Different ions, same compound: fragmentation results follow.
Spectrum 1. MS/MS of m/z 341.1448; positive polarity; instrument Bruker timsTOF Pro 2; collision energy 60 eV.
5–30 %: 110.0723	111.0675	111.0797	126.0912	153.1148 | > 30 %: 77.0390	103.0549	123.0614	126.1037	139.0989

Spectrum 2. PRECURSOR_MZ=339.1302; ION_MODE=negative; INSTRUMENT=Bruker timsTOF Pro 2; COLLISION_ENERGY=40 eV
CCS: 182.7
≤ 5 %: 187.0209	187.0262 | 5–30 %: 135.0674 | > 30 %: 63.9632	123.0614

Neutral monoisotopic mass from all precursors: 340.1375 from 341.1448 as [M+H]+, 340.1375 from 339.1302 as [M-H]-.
formula: C15H21FN4O2S
fragments: from the [M+H]+ precursor, 126.1037 C6H12N3+; 123.0614 C8H8F+; 77.0390 C6H5+
smiles: Cc1ccc(CS(=O)(=O)NCc2nnc(C(C)C)n2C)cc1F
